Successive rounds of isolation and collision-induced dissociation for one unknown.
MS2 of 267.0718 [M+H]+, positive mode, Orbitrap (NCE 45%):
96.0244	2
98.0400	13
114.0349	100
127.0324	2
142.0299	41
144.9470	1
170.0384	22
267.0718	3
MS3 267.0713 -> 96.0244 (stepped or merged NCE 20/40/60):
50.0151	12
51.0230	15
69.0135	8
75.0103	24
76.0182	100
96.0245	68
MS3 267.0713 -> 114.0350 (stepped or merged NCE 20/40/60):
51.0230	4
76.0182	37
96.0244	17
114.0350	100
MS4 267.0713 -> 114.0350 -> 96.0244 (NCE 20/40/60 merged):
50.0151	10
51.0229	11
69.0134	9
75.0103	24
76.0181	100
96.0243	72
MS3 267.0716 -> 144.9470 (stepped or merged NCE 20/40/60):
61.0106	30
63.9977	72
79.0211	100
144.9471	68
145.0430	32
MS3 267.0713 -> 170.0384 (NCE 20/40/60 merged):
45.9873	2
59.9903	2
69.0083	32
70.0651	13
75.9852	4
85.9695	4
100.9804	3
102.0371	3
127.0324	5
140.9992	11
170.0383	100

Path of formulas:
C11H12FN4OS+ -(C6H9N3OS)-> C5H3FN+
C11H12FN4OS+ -(C5H4FN)-> C6H8N3OS+
{"formula": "C11H11FN4OS", "smiles": "c1nc(C(=O)Nc2nnc(CCC)s2)ccc1F"}
